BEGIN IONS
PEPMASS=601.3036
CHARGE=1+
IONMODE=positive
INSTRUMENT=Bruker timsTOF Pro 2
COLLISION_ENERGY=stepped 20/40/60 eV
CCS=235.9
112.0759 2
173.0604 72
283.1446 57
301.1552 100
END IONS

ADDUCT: [2M+H]+
FORMULA: C17H20N2O3
FRAGMENTS: 301.1552 C17H21N2O3+, 283.1446 C17H19N2O2+, 173.0604 C11H9O2+
SMILES: Cc1cc2occ(C(=O)NCC3CCCC(=O)N3)c2cc1C
